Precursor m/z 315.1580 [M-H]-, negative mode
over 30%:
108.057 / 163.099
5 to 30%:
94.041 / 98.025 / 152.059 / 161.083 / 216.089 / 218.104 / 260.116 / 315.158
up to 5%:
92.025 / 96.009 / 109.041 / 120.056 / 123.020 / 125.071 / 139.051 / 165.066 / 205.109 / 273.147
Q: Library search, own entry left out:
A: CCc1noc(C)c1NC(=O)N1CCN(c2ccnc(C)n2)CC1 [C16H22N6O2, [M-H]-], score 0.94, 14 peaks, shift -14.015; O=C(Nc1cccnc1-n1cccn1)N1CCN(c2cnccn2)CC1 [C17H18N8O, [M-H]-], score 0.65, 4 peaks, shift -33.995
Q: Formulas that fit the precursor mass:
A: C15H20N6O2 (+1.6 ppm), C20H22F2O (+4.4 ppm), C11H26ClFN4O3 (-7.8 ppm), C15H22F6 (+8.6 ppm); 32 CHNOPSFCl formulas within 10 ppm
Q: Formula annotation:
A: C15H20N6O2
Q: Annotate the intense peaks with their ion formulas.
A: 163.099 C8H11N4-; 161.083 C8H9N4-; 139.051 C6H7N2O2-; 108.057 C5H6N3-; 94.041 C4H4N3-
Q: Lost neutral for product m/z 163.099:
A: C7H8N2O2
Q: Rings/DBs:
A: 9
Q: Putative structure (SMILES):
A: CCc1noc(C)c1NC(=O)N1CCN(c2ncccn2)CC1
Q: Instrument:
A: Bruker timsTOF Pro 2
Q: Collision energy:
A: 20/40/60 eV combined
Q: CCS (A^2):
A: 181.4
